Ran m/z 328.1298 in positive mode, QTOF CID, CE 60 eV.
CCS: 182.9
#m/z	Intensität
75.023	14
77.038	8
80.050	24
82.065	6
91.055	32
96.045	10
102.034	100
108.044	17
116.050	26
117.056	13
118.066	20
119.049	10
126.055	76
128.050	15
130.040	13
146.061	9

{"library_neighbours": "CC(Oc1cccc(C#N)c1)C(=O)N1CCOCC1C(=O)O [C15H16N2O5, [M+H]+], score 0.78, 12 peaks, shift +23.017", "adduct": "[M+H]+", "formula": "C17H17N3O4", "rdbe": "11", "groups": "amide; alcohol; nitrile; benzene ring", "smiles": "CC(Oc1ccc(C#N)cc1)C(=O)N1CC(c2cc(CO)on2)C1"}
